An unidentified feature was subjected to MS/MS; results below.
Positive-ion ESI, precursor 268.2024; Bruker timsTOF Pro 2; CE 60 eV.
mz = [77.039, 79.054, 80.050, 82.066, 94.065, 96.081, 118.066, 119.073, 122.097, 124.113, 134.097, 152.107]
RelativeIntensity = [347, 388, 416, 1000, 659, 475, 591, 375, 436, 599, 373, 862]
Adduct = [M+H]+
Formula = C14H25N3O2
Smiles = CC(C)C(NC(=O)C1CCN(C2CC2)CC1)C(N)=O
